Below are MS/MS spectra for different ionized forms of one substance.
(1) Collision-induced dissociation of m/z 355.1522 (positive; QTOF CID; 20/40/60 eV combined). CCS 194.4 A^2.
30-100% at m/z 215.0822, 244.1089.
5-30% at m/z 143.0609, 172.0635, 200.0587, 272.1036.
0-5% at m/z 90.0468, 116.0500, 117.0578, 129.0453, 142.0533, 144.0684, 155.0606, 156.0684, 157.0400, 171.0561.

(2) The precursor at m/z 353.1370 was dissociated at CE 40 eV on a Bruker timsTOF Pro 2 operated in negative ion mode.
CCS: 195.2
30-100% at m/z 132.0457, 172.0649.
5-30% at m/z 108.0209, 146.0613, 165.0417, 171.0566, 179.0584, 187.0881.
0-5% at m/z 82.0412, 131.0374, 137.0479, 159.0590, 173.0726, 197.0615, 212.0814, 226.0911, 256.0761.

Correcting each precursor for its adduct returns 354.1449 from 355.1522 as [M+H]+; 354.1443 from 353.1370 as [M-H]-.
FORMULA	C17H18N6O3
FRAGMENTS	from the [M-H]- precursor, 187.0881 C11H11N2O-, 171.0566 C10H7N2O-, 165.0417 C6H5N4O2-, 108.0209 C4H2N3O-, 82.0412 C3H4N3-
SMILES	COc1ccc(C)cc1-n1ccc(C(=O)NCC(=O)Nc2cn[nH]c2)n1
NAME	2-{[1-(2-methoxy-5-methylphenyl)-1H-pyrazol-3-yl]formamido}-N-(1H-pyrazol-4-yl)acetamide
